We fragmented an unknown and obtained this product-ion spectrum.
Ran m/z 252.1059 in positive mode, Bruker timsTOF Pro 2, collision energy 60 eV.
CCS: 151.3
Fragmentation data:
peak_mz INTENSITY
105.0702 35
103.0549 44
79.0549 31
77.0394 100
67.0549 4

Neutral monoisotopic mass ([M+H-H2O]+): 252.1059 + 17.0033 = 269.1092 Da
Mass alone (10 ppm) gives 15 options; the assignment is C13H19NO3S, error +2.3 ppm, RDBE 5.
Interpreting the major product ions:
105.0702 C8H9+, loss of C5H9NO2S
103.0549 C8H7+, loss of C5H11NO2S
79.0549 C6H7+, loss of C7H11NO2S
77.0394 C6H5+, loss of C7H13NO2S; phenyl
67.0549 C5H7+, loss of C8H11NO2S
Assign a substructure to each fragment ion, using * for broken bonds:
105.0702 *CCc1ccccc1
103.0549 *CCc1ccccc1
79.0549 *c1ccccc1
77.0394 *c1ccccc1
Answer: N-(2-hydroxycyclopentyl)-2-phenylethane-1-sulfonamide; C13H19NO3S; O=S(=O)(CCc1ccccc1)NC1CCCC1O
